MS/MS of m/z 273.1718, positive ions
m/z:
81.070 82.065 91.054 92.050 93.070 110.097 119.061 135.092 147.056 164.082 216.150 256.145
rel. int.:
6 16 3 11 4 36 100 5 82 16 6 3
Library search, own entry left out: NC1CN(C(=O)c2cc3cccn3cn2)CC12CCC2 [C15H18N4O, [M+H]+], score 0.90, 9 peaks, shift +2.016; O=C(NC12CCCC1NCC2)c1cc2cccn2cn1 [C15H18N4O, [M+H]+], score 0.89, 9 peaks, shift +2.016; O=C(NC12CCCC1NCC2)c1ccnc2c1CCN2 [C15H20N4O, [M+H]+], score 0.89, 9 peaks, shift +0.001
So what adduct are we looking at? [M+H]+
Formulas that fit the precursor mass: C12H21FN4O2 (-1.2 ppm), C15H20N4O (+3.0 ppm), C14H25ClN2O (-3.7 ppm); 11 CHNOPSFCl formulas within 10 ppm
Formula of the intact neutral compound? C15H20N4O
Write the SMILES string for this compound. O=C(NC1CCNC12CCC2)c1ccnc2c1CCN2
Which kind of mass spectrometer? Bruker timsTOF Pro 2
Collision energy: 40 eV
Collision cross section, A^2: 168.1
